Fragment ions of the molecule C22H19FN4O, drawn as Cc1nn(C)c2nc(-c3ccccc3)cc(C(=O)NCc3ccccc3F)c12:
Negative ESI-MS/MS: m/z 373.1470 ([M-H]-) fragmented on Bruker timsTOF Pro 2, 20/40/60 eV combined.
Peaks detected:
102.0350 11 C7H4N-
150.0359 9 C8H5FNO-
177.0581 2
178.0665 3
207.0812 29
222.1041 100 C14H12N3-
353.1420 46 C22H17N4O-
373.1475 85 C22H18FN4O-
CCS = 197.0
